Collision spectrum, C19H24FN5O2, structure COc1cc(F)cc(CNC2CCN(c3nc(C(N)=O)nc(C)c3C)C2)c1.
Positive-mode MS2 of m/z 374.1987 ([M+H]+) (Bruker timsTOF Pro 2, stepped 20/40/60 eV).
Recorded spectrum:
big peaks [above 30% of base peak]	139.0562 [C8H8FO+]; 374.2005 [C19H25FN5O2+]
mid-size peaks [5-30%]	109.0456 [C7H6F+]; 162.0917 [C10H12NO+]; 174.1036; 219.1247; 301.1469 [C16H18FN4O+]
small peaks [below 5%]	329.1795 [C18H22FN4O+]
